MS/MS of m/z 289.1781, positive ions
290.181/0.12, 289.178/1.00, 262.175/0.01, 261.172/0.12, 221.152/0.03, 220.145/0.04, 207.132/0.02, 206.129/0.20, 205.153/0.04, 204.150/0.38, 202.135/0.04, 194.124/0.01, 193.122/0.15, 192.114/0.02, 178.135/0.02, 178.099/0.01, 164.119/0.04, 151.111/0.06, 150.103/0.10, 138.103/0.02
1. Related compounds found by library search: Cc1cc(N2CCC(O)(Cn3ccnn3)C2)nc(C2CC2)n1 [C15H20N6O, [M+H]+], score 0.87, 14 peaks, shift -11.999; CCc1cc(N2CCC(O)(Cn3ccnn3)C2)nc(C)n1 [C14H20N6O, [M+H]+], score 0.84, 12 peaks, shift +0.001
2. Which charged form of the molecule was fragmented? [M+H]+
3. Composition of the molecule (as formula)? C14H20N6O
4. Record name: 3-[(1H-1,2,3-triazol-1-yl)methyl]-1-(2,5,6-trimethylpyrimidin-4-yl)pyrrolidin-3-ol
5. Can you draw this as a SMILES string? Cc1nc(C)c(C)c(N2CCC(O)(Cn3ccnn3)C2)n1
6. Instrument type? Bruker timsTOF Pro 2
7. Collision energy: 20 eV
8. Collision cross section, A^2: 164.6
